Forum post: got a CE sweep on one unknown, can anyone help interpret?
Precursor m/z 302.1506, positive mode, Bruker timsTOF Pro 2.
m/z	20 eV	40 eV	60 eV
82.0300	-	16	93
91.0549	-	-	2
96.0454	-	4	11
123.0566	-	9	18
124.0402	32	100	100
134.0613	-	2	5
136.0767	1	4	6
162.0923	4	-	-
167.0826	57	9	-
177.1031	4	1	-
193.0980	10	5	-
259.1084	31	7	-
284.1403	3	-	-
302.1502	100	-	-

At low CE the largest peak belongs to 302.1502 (C16H20N3O3+); by high CE, 124.0402 (C6H6NO2+) is largest.
1. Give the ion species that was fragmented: [M+H]+
2. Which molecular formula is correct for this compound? C16H19N3O3
3. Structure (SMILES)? c1(O)cccc(N2CCN(C(=O)c3nc(C)oc3C)CC2)c1
4. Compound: 3-[4-(2,5-dimethyl-1,3-oxazole-4-carbonyl)piperazin-1-yl]phenol
